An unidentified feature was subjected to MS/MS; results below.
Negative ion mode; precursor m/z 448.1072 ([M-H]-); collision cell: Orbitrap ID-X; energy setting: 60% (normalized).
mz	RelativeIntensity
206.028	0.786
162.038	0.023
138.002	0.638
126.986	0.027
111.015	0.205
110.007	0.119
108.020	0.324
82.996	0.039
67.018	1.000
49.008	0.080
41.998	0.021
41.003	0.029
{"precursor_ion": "C22H18N5O4S-", "fragments": "206.028 C10H8NO2S-; 138.002 C6H4NOS-; 67.018 C4H3O-", "diagnostic_ions": "41.998 = cyanate", "formula": "C22H19N5O4S", "smiles": "Cc1cc(NC(=O)c2ccco2)sc1C(=O)NC(C(=O)Nc1cn[nH]c1)c1ccccc1"}
